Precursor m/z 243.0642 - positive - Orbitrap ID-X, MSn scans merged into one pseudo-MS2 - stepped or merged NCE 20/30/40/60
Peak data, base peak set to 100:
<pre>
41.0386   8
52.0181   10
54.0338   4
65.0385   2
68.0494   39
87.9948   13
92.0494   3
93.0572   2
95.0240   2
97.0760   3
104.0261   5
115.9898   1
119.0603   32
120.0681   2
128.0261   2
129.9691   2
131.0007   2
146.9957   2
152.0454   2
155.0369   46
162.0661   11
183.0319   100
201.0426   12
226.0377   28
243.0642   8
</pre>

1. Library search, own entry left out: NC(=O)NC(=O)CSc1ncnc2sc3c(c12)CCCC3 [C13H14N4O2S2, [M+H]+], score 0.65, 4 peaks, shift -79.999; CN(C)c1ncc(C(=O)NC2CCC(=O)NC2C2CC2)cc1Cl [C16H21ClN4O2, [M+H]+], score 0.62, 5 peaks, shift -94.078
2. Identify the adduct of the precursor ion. [M+H]+
3. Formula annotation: C9H11ClN4O2
4. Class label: Organoheterocyclic compounds > Diazines > Pyrimidines and pyrimidine derivatives
5. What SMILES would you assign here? N=C1CCCN1Cc1nc(O)nc(O)c1Cl
6. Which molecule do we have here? Tipiracil
